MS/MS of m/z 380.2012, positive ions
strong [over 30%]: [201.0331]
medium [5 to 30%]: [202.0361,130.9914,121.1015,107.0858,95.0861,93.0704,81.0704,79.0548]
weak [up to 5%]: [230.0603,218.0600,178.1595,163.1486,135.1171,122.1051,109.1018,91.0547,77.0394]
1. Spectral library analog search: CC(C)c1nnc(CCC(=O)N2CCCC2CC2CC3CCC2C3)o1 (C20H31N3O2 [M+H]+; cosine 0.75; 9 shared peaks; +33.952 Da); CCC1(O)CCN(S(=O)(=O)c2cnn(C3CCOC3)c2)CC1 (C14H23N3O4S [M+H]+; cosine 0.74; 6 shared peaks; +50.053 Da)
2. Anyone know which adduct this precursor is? [M+H]+
3. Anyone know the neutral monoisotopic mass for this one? 379.1930
4. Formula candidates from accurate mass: C19H29N3O3S (+2.5 ppm), C16H28ClF2N5O (-3.0 ppm), C19H32ClF2NS (+7.2 ppm), C17H28F3N3OS (+9.0 ppm), C15H25N9OS (+9.6 ppm); 52 CHNOPSFCl formulas within 10 ppm
5. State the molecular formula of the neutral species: C19H29N3O3S
6. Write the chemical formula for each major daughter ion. 201.0331 C7H9N2O3S+, 130.9914 C3H3N2O2S+, 121.1015 C9H13+, 95.0861 C7H11+, 81.0704 C6H9+
7. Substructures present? sulfonamide, pyrrolidine, pyrazole
8. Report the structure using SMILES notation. O=S(=O)(c1cnn(C2CCOC2)c1)N1CCCC1CC1CC2CCC1C2
9. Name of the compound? 4-{[2-({bicyclo[2.2.1]heptan-2-yl}methyl)pyrrolidin-1-yl]sulfonyl}-1-(oxolan-3-yl)-1H-pyrazole
10. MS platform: Bruker timsTOF Pro 2
11. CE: 40 eV
12. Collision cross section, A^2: 188.5
